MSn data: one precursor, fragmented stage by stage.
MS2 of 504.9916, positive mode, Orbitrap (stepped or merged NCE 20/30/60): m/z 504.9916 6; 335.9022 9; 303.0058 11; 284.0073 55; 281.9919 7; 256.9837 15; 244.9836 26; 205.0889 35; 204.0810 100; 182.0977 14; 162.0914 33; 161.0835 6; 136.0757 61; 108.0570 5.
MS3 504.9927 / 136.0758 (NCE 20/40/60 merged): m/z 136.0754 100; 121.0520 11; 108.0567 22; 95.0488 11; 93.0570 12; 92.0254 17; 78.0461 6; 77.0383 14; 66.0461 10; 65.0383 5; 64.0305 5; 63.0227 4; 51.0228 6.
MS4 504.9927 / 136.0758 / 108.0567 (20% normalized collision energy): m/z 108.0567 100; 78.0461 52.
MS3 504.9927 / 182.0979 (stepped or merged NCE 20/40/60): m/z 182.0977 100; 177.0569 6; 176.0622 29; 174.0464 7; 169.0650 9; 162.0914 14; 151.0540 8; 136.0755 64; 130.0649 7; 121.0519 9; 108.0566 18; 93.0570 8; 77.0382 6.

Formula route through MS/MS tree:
C22H20Br2FN2O+, minus C14H10Br2FN gives C8H10NO+, minus CH2N gives C7H8O+
C22H20Br2FN2O+, minus C12H7Br2N gives C10H13FNO+
What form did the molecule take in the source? [M+H]+
Formula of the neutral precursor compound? C22H19Br2FN2O
Compound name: P7C3-A20
Identify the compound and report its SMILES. COc1cccc(NCC(F)Cn2c3ccc(Br)cc3c3cc(Br)ccc32)c1
